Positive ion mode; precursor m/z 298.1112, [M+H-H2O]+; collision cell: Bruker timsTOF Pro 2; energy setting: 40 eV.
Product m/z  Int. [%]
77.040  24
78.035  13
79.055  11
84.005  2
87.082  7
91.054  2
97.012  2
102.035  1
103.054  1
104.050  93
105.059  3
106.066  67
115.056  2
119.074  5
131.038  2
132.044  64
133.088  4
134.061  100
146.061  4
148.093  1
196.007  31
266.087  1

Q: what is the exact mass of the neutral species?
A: 315.1140
Q: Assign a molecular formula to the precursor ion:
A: C14H20NO4S+
Q: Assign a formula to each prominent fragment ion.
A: 196.007 C8H6NO3S+; 134.061 C8H8NO+; 132.044 C8H6NO+; 106.066 C7H8N+; 104.050 C7H6N+
Q: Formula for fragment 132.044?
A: C8H6NO+
Q: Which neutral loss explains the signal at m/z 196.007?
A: C6H14O
Q: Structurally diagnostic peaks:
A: 77.040 = phenyl
Q: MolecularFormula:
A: C14H21NO5S
Q: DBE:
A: 5
Q: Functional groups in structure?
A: carboxylic acid, methoxy, aniline nitrogen, sulfonamide, benzene ring
Q: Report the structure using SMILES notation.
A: COC(CS(=O)(=O)Nc1ccc(C(=O)O)c(C)c1)C(C)C
